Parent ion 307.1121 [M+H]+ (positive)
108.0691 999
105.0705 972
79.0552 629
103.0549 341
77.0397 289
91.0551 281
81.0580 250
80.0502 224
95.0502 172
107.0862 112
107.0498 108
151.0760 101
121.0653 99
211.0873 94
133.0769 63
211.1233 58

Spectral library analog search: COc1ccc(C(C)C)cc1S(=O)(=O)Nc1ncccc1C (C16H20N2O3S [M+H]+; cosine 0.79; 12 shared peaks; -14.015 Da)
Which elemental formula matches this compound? C15H18N2O3S
What's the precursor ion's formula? C15H19N2O3S+
Report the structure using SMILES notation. CCc1ccc(OC)c(S(=O)(=O)Nc2cccc(C)n2)c1
Instrument: Bruker timsTOF Pro 2
CE: 40 eV
Collision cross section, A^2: 168.5
